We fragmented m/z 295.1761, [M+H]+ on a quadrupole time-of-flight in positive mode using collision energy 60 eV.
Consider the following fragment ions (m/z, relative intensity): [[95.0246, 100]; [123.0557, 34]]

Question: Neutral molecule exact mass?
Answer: 294.1692
Question: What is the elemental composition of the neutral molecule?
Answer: C14H22N4O3
Question: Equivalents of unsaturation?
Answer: 6
Question: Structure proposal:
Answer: CCn1cc(C(=O)N2CCCC2(COC)C(=O)NC)cn1
